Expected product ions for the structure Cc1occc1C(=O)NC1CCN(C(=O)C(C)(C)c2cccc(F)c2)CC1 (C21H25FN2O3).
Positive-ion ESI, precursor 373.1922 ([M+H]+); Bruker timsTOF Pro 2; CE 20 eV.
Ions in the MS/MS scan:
strong (>30%): 373.1930 [C21H26FN2O3+] 209.1292 137.0769 [C9H10F+]
medium (5-30%): 206.0987 [C12H13FNO+] 191.1188 109.0295 84.0819 [C5H10N+]
weak (<5%): 109.0451 [C7H6F+]
